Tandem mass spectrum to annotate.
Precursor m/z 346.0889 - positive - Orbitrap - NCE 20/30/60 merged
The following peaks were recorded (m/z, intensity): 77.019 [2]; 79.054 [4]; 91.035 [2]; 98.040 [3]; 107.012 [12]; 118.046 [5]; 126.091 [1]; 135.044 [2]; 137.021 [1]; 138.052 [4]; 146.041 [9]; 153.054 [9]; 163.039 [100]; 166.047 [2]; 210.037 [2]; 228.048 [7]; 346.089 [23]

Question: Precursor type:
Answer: [M+H]+
Question: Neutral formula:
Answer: C15H14F3NO5
Question: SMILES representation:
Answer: O=C(c1ccc2c(c1)OCCO2)N1CCC(C(=O)O)(C(F)(F)F)C1
